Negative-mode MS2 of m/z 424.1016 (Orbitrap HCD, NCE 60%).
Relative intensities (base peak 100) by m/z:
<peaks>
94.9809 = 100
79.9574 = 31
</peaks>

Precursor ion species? [M+Cl]-. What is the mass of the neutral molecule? 389.1322. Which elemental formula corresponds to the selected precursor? C18H20ClFN5O2S-. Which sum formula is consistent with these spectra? C18H20FN5O2S. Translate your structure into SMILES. Cc1c(NC(=O)NC(CCO)c2cccs2)nnn1Cc1ccccc1F.
